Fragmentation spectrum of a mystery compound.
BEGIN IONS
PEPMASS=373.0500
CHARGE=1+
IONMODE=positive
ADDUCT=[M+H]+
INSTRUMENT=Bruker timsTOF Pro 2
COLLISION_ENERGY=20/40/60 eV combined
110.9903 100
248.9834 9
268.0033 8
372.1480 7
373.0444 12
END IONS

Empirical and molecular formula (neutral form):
C15H14F2N2O3S2
Structural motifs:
amide; sulfonamide; benzene ring; piperazine; thiophene; aryl fluoride
Q: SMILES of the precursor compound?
c1(F)cc(F)ccc1S(=O)(=O)N1CCN(C(=O)c2ccsc2)CC1
